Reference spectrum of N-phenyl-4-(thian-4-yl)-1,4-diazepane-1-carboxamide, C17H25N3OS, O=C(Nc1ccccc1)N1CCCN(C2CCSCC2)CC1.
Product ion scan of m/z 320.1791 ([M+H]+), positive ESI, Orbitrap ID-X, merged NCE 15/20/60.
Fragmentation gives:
58.0650,95 = C3H8N+; 58.9949,79 = C2H3S+; 67.0540,76 = C5H7+; 101.0418,243 = C5H9S+; 101.1071,109 = C5H13N2+; 201.1420,1000 = C10H21N2S+; 320.1794,129 = C17H26N3OS+.
